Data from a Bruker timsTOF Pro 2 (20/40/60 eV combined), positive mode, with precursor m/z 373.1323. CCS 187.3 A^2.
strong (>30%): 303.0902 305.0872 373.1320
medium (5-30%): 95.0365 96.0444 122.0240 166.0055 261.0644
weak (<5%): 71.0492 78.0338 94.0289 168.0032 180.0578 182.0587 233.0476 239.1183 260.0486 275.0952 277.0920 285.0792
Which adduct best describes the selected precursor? [M+H]+. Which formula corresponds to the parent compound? C20H21ClN2O3. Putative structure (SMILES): O=C(c1ccnc(OC2CCOC2)c1)N1CCCCc2c(Cl)cccc21.
